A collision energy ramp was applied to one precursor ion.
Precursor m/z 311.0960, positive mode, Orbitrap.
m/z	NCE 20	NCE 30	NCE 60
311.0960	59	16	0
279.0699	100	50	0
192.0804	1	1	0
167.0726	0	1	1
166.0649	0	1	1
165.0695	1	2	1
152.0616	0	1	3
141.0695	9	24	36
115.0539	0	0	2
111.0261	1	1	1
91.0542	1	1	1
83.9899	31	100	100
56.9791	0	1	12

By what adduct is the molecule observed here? [M+H]+. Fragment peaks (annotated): 279.0699 C15H11N4S+; 141.0695 C11H9+. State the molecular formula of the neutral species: C16H14N4OS. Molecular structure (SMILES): COCc1nnc2sc(Cc3cccc4ccccc34)nn12.
